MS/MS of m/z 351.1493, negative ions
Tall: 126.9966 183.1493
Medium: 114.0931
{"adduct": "[M-H]-", "formula": "C18H25ClN2O3", "fragments": "183.1493 C10H19N2O-, 126.9966 C6H4ClO-, 114.0931 C6H12NO-", "name": "1-[2-(4-chlorophenoxy)acetyl]-N-(2-methylpropyl)piperidine-3-carboxamide", "smiles": "CC(C)CNC(=O)C1CCCN(C(=O)COc2ccc(Cl)cc2)C1", "instrument": "Bruker timsTOF Pro 2", "collision_energy": "40 eV", "ccs": "184.8"}
